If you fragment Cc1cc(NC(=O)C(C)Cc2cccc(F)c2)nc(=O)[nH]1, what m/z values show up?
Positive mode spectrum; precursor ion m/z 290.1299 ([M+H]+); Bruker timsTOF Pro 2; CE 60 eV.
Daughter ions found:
<pre>
67.030: 3 <C3H3N2+>
83.030: 13
83.061: 5 <C4H7N2+>
108.056: 11 <C5H6N3+>
109.045: 100 <C7H6F+>
126.067: 20 <C5H8N3O+>
</pre>
Collision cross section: 163.3
